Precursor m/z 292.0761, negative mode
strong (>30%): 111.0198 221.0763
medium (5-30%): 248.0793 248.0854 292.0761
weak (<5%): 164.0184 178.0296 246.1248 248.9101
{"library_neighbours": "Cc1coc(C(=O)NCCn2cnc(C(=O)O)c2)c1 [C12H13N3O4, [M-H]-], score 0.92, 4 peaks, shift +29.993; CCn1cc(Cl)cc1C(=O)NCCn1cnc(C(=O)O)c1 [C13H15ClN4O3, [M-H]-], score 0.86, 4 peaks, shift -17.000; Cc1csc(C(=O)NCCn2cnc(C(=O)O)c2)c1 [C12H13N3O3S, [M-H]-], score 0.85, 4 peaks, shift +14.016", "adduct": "[M-H]-", "candidate_formulas": "C13H15N3O3S (-0.1 ppm), C13H12F5NO (-1.8 ppm), C9H19F3NO2PS (+2.6 ppm), C10H16FN3O4S (-4.0 ppm), C11H12FN7S (-8.6 ppm); 43 CHNOPSFCl formulas within 10 ppm", "formula": "C13H15N3O3S", "fragments": "248.0854 C12H14N3OS-; 164.0184 C8H6NOS-; 111.0198 C4H3N2O2-", "smiles": "CCc1ccsc1C(=O)NCCn1cnc(C(=O)O)c1", "instrument": "Bruker timsTOF Pro 2", "collision_energy": "20 eV", "ccs": "178.6"}
